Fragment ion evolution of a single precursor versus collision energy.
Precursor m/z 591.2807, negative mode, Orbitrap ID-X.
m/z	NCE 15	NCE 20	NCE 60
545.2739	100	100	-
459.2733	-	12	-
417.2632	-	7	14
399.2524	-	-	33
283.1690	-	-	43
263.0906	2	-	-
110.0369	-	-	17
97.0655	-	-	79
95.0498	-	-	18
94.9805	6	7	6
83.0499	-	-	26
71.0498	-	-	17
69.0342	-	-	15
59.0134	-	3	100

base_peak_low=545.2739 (C30H41O9-); base_peak_high=59.0134 (C2H3O2-)
Question: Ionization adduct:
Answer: [M+HCOO]-
Question: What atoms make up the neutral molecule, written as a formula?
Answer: C30H42O9
Question: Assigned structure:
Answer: CC(=O)OC1CC(OC(C)=O)C2(C)C(CC(O)C3(C)C2CCC2(C)C(C4=CC(=O)OC4O)CC4OC423)C1(C)C
